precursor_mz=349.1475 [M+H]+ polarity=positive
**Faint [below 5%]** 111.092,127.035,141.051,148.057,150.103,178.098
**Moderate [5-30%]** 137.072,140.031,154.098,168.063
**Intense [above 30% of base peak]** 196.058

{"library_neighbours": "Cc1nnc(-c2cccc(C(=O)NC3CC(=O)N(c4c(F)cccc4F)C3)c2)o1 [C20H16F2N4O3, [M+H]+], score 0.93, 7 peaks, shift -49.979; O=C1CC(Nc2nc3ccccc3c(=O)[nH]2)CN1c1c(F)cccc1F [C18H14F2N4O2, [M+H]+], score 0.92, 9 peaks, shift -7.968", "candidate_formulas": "C17H18F2N4O2 (+1.3 ppm), C22H21ClN2 (+2.6 ppm), C9H25FN6O3S2 (-3.3 ppm), C12H27ClFN2O4P (+6.1 ppm), C14H28ClF2O3P (-8.7 ppm); 74 CHNOPSFCl formulas within 10 ppm", "formula": "C17H18F2N4O2", "smiles": "CC(C)c1[nH]ncc1C(=O)NC1CC(=O)N(c2c(F)cccc2F)C1", "instrument": "Bruker timsTOF Pro 2", "collision_energy": "40 eV", "ccs": "182.3"}
